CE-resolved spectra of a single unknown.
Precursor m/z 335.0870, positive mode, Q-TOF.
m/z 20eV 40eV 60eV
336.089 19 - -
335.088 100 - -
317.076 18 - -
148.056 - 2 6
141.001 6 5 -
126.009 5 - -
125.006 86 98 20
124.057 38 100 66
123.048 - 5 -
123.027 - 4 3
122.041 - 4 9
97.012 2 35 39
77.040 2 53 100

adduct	[M+H]+
formula	C16H15FN2O3S
smiles	O=C1C(NS(=O)(=O)c2ccccc2)CCN1c1ccccc1F
